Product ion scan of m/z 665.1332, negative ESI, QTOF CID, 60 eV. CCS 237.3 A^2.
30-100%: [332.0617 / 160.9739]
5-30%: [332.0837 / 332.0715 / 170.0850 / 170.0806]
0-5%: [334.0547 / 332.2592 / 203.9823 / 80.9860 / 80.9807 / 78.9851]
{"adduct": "[2M-H]-", "formula": "C13H19NO5S2", "fragments": "170.0806 C8H12NO3-, 160.9739 C5H5O2S2-, 78.9851 CH3O2S-", "smiles": "CC(C)CC(CNC(=O)c1ccc(S(C)(=O)=O)s1)C(=O)O", "name": "2-{[(5-methanesulfonylthiophen-2-yl)formamido]methyl}-4-methylpentanoic acid"}
